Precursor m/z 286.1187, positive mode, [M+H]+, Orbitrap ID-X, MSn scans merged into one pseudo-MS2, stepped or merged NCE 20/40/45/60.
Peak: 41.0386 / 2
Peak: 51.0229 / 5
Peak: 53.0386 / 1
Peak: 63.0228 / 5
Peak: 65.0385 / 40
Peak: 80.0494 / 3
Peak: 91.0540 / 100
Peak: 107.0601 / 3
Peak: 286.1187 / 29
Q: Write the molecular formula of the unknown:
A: C15H15N3O3
Q: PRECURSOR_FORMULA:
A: C15H16N3O3+
Q: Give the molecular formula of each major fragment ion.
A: 91.0540 C7H7+
Q: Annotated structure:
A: O=C(O)CCN(Cc1ccccc1)C(=O)c1ccnnc1
